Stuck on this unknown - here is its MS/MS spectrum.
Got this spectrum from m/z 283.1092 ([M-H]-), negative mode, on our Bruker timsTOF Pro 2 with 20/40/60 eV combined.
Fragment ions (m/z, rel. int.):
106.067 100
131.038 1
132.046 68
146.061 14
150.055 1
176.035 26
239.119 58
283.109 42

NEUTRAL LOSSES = CO2 (carbon dioxide) to 239.119
FORMULA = C16H16N2O3
SMILES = Cc1ccc(CC(=O)Nc2ccc(C(=O)O)c(C)c2)cn1
